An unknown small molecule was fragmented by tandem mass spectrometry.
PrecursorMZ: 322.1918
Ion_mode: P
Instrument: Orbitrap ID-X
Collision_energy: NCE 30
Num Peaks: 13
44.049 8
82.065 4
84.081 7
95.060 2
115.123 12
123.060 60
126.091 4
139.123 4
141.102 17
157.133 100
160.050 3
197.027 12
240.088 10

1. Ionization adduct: [M+H]+
2. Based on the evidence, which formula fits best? C17H24FN3O2
3. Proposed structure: C(C1CCN(C(C)=O)C1)N(C)C(=O)NCc1ccc(F)c(C)c1
